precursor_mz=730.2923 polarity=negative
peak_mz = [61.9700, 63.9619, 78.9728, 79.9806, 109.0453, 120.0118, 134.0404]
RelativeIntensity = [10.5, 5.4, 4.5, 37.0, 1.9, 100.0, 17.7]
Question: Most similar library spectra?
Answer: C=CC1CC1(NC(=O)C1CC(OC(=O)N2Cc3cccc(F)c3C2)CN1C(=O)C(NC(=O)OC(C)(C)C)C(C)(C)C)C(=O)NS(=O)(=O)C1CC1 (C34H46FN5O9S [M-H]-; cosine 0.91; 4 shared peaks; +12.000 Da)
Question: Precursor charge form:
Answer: [M-H]-
Question: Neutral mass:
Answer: 731.3000
Question: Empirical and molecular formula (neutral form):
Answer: C35H46FN5O9S
Question: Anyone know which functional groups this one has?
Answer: amide; lactam; sulfonamide; carbamate; benzene ring; pyrrolidine; aryl fluoride
Question: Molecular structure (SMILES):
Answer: CC(C)(C)OC(=O)NC1CCCCCC=CC2CC2(C(=O)NS(=O)(=O)C2CC2)NC(=O)C2CC(OC(=O)N3Cc4cccc(F)c4C3)CN2C1=O
Question: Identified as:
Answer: Danoprevir
Question: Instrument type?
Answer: Orbitrap ID-X
Question: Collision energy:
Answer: 60% (normalized)
